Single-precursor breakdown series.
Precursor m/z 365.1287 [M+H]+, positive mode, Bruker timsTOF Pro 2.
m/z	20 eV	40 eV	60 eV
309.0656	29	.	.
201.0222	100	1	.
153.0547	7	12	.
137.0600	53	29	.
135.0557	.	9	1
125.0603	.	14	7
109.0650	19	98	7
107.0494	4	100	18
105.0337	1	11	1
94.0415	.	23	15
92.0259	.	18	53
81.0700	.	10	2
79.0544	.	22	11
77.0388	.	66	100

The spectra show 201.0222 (C8H9O4S+) as the strongest signal at low energy, with 77.0388 (C6H5+) taking its place at high energy.
Assign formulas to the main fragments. 309.0656 C12H13N4O4S+; 201.0222 C8H9O4S+; 137.0600 C8H9O2+; 125.0603 C7H9O2+; 109.0650 C7H9O+; 107.0494 C7H7O+; 105.0337 C7H5O+; 94.0415 C4H4N3+. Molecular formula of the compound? C16H20N4O4S. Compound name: N-(1-tert-butyl-4-cyano-1H-pyrazol-3-yl)-2,5-dimethoxybenzene-1-sulfonamide. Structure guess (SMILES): COc1ccc(OC)c(S(=O)(=O)Nc2nn(C(C)(C)C)cc2C#N)c1.
